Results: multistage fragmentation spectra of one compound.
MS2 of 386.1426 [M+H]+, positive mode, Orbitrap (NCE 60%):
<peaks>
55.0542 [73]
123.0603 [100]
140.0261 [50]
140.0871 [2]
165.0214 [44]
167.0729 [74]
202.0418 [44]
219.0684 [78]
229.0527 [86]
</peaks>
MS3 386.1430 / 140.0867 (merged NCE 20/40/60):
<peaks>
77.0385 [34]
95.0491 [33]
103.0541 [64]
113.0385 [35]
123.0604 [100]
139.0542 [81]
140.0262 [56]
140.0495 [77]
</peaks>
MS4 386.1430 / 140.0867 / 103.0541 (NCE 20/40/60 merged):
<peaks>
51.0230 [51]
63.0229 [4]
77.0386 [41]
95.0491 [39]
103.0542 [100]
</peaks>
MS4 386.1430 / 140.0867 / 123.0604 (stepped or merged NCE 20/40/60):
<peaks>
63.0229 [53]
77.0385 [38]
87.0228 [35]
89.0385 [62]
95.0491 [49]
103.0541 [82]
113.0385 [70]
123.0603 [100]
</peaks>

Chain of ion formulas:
C21H22ClFN3O+, minus C13H11ClN2O gives C8H11FN+, minus FH4N gives C8H7+
C21H22ClFN3O+, minus C13H11ClN2O gives C8H11FN+, minus H3N gives C8H8F+
{"formula": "C21H21ClFN3O", "smiles": "N#Cc1cc(Cl)ccc1N1CCC(C(=O)NCCc2ccccc2F)CC1"}
